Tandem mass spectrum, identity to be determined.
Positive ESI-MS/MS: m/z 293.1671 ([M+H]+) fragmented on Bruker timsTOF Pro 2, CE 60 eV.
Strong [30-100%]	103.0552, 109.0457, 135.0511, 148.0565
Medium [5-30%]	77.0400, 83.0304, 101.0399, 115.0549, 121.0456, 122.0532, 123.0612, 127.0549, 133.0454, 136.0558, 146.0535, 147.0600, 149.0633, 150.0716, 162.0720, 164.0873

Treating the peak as [M+H]+ leaves a neutral of 293.1671 - 1.0073 = 292.1598 Da.
A 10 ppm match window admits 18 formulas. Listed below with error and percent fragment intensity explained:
C9H21FN8S +1.5 ppm, 43%
C16H21FN2O2 +3.8 ppm, 91%
C11H19F3N6 -8.6 ppm, 42%
C9H18F2N8O +9.1 ppm, 54%
C21H21F -9.9 ppm, 62%
With C16H21FN2O2, the peak at m/z 148.0565 becomes C9H7FN+; with C21H21F it stays unassigned.
C16H21FN2O2 (+3.8 ppm, RDBE 7) gives the best fit to the product ions.
Main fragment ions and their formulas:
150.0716 C9H9FN+, loss of C7H13NO2
148.0565 C9H7FN+, loss of C7H15NO2
146.0535 C10H7F+, loss of C6H15N2O2
136.0558 C8H7FN+, loss of C8H15NO2
133.0454 C9H6F+, loss of C7H16N2O2
127.0549 C7H8FO+, loss of C9H14N2O
109.0457 C7H6F+, loss of C9H16N2O2; fluorobenzyl
Give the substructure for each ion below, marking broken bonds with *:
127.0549 *OC(*)c1cccc(F)c1
109.0457 *C(*)c1cccc(F)c1
Annotation: O=C(NC1CC1)C(C)N1CCOC(c2cccc(F)c2)C1, C16H21FN2O2
